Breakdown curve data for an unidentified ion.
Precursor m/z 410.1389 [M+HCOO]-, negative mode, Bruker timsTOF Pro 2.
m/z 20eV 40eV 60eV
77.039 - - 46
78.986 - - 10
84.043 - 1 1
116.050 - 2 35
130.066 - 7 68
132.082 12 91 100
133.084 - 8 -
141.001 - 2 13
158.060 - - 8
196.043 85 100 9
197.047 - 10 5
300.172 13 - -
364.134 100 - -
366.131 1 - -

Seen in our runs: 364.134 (C17H22N3O4S-) tops the low-energy scan, 132.082 (C9H10N-) tops the high-energy scan.
fragments: 364.134 C17H22N3O4S-; 300.172 C17H22N3O2-; 196.043 C9H10NO2S-; 141.001 C6H5O2S-; 132.082 C9H10N-; 130.066 C9H8N-; 116.050 C8H6N-; 78.986 CH3O2S-
formula: C17H23N3O4S
name: 1,1-dioxo-N-[1-(2-oxopyrrolidin-1-yl)propan-2-yl]-2,3,4,5-tetrahydro-1lambda6,4-benzothiazepine-4-carboxamide
smiles: CC(CN1CCCC1=O)NC(=O)N1CCS(=O)(=O)c2ccccc2C1
